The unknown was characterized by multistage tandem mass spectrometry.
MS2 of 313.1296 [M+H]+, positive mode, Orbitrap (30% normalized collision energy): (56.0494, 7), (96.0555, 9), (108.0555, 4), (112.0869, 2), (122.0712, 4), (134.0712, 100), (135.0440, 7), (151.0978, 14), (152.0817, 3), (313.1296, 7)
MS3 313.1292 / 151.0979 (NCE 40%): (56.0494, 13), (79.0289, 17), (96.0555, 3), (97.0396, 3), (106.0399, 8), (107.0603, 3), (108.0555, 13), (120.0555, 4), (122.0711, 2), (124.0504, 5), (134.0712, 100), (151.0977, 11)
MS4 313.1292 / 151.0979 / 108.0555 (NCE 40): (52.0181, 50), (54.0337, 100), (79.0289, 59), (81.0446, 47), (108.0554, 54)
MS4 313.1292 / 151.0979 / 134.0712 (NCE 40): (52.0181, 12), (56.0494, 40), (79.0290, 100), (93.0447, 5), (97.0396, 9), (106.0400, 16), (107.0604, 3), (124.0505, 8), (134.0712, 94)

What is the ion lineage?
C16H17N4O3+, minus C9H6O3 gives C7H11N4+, minus C2H5N gives C5H6N3+
C16H17N4O3+, minus C9H6O3 gives C7H11N4+, minus H3N gives C7H8N3+
Formula: C16H16N4O3
Smiles: O=C(Cc1ccc2c(c1)OCO2)N1CC(Nc2ccncn2)C1
